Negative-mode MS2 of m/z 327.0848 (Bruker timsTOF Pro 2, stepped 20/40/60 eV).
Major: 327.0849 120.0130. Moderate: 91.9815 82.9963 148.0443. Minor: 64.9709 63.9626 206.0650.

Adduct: [M-H]-
Formula: C14H20N2O3S2
Groups: amide, sulfonamide, thiophene
Smiles: O=C(CCN1CCCS1(=O)=O)NC(c1cccs1)C1CC1
